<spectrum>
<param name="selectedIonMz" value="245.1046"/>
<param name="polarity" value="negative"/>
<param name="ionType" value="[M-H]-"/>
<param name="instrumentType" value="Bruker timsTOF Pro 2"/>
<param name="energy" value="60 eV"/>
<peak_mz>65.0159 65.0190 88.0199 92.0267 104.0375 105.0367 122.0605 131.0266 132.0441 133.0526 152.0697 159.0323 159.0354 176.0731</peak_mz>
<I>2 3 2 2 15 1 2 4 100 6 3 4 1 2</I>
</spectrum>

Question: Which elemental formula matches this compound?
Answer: C12H14N4O2
Question: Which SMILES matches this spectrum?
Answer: O=C(Nc1ccc2[nH]nnc2c1)C1CCCOC1
